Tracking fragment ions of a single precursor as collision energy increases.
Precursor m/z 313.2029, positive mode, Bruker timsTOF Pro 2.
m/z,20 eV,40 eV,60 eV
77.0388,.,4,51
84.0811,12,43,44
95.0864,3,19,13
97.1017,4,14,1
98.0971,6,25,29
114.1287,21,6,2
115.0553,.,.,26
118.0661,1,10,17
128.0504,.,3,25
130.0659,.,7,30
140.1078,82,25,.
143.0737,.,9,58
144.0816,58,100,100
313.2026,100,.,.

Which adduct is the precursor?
[M+H]+
What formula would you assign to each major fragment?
140.1078 C8H14NO+; 118.0661 C8H8N+; 114.1287 C7H16N+; 98.0971 C6H12N+; 97.1017 C7H13+; 95.0864 C7H11+; 84.0811 C5H10N+; 77.0388 C6H5+
Chemical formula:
C18H24N4O
Propose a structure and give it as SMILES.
Cc1c(CC(=O)N2CCCC2C(C)C)nnn1-c1ccccc1
